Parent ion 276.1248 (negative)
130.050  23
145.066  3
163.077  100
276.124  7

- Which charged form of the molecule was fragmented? [M-H]-
- Elemental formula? C15H19NO4
- Annotate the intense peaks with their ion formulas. 130.050 C5H8NO3-
- Please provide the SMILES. CC(CC(=O)N1CCOCC1C(=O)O)c1ccccc1
- MS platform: Bruker timsTOF Pro 2
- Which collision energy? stepped 20/40/60 eV
